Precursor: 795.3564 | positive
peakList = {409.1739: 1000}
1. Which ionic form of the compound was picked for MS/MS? [2M+Na]+
2. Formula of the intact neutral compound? C21H26N2O5
3. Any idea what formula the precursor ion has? C42H52N4NaO10+
4. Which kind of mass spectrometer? Bruker timsTOF Pro 2
5. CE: 20 eV
6. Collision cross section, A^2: 277.0
